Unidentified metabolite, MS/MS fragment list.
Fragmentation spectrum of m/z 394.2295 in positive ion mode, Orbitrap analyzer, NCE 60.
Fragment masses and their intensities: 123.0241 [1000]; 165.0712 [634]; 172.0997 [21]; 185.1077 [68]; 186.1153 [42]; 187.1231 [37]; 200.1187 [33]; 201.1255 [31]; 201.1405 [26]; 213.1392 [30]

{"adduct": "[M+H]+", "formula": "C24H28FN3O", "smiles": "CN1CCN2c3c(cccc31)C1CN(CCCC(=O)c3ccc(F)cc3)CCC12", "name": "lumateperone"}
